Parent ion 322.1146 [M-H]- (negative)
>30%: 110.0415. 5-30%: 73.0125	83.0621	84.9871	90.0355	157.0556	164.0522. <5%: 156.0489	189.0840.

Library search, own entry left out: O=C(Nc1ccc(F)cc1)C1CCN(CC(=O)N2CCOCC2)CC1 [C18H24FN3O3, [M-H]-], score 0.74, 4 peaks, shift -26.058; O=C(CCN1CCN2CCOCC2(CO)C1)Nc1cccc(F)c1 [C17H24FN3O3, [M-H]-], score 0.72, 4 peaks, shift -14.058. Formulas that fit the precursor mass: C14H18FN5OS (+0.8 ppm), C13H17N5O5 (-3.4 ppm), C14H21N5S2 (-6.1 ppm); 42 CHNOPSFCl formulas within 10 ppm. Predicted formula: C14H18FN5OS. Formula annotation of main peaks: 164.0522 C9H7FNO-, 157.0556 C5H9N4S-, 110.0415 C6H5FN-, 73.0125 C3H5S-. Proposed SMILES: CCCn1nnnc1CSC(C)C(=O)Nc1cccc(F)c1. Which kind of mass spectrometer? Bruker timsTOF Pro 2. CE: 40 eV. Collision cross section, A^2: 169.3.
